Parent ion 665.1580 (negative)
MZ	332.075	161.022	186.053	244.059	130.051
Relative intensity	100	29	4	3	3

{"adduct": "[2M-H]-", "neutral_mass": "333.0824", "formula": "C14H14F3NO5", "fragments": "332.075 C14H13F3NO5-; 186.053 C9H7F3N-; 161.022 C7H4F3O-", "smiles": "O=C(O)C1CN(C(=O)COc2ccc(C(F)(F)F)cc2)CCO1", "instrument": "Bruker timsTOF Pro 2", "collision_energy": "20/40/60 eV combined", "ccs": "239.1"}
